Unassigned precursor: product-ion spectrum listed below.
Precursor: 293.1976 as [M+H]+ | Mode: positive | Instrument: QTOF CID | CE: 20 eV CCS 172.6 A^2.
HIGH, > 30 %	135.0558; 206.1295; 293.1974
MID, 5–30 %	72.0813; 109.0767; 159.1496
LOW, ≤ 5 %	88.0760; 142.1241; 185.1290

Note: [M+H]+ assumed; M = 293.1976 - 1.0073 = 292.1903 Da.
Of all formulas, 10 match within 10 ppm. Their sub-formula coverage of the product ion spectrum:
C15H24N4O2 +1.4 ppm, 100%
C10H25ClN8 +4.3 ppm, 87%
C8H21FN10O +6.6 ppm, 82%
No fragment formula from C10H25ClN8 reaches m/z 185.1290, yet C15H24N4O2 explains it as C9H17N2O2+.
Fragment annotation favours C15H24N4O2, with a +1.4 ppm error and RDBE of 6.
Assigned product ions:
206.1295 C11H16N3O+, loss of morpholine (C4H9NO)
185.1290 C9H17N2O2+, loss of C6H8N2
159.1496 C8H19N2O+, loss of C7H6N2O
135.0558 C7H7N2O+, loss of C8H18N2O
109.0767 C6H9N2+, loss of C9H16N2O2
72.0813 C4H10N+, loss of C11H15N3O2
Annotation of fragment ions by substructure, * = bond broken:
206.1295 *C(C)(C)CNC(=O)Nc1ccnc(C)c1
185.1290 *C(=O)NCC(C)(C)N1CCOCC1
159.1496 *NCC(C)(C)N1CCOCC1
135.0558 *C(=O)Nc1ccnc(C)c1
Structure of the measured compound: 1-[2-methyl-2-(morpholin-4-yl)propyl]-3-(2-methylpyridin-4-yl)urea, C15H24N4O2, Cc1cc(NC(=O)NCC(C)(C)N2CCOCC2)ccn1.
